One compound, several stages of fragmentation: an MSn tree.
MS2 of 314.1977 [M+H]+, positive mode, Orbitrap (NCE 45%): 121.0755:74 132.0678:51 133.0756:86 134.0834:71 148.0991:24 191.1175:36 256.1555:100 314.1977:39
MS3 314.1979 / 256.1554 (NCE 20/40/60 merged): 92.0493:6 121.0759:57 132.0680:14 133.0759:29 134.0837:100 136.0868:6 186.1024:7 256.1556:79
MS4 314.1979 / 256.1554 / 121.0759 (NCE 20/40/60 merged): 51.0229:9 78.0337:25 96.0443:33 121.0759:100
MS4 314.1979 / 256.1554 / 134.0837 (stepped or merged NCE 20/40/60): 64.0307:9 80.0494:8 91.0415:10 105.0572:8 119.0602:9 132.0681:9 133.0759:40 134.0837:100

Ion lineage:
C17H24N5O+, minus C3H6O gives C14H18N5+, minus C7H9N3 gives C7H9N2+
C17H24N5O+, minus C3H6O gives C14H18N5+, minus C6H8N3 gives C8H10N2+
1. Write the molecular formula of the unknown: C17H23N5O
2. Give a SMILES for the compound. n1cc(C)c(C)nc1NCc1ccnc(N2CCOC(C)C2)c1
